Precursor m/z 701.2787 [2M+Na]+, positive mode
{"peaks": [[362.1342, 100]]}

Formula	C16H17N7O2
Instrument	Bruker timsTOF Pro 2
Collision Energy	60 eV
Ccs	256.7
